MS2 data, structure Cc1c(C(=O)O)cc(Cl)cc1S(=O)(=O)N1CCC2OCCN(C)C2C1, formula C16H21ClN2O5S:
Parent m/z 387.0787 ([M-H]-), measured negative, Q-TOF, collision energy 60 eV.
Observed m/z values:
mass/charge: 63.964,64.971,105.047,170.966,219.080
Relative intensity: 100,52,2,4,53
CCS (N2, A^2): 185.9
